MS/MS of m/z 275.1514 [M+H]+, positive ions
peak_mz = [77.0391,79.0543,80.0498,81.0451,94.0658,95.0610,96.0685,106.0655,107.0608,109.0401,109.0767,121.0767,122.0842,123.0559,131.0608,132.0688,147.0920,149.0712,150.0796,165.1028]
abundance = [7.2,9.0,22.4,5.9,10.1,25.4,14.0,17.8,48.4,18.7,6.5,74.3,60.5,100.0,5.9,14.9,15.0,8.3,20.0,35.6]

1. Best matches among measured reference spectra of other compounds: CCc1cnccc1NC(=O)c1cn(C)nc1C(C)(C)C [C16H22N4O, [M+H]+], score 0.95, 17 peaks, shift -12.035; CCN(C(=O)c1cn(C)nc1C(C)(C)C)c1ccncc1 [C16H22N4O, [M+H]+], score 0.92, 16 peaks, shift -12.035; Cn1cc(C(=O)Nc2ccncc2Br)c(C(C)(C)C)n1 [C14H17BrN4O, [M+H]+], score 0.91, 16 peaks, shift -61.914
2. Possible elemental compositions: C9H21F3N4S (+0.8 ppm), C14H18N4O2 (+4.2 ppm), C13H22O6 (+9.1 ppm); 15 CHNOPSFCl formulas within 10 ppm
3. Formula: C14H18N4O2
4. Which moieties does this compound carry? amide, pyridine, pyrazole
5. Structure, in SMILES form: Cn1cc(C(=O)Nc2ccncc2O)c(C(C)(C)C)n1
6. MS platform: Bruker timsTOF Pro 2
7. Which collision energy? 60 eV
8. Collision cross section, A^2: 169.3
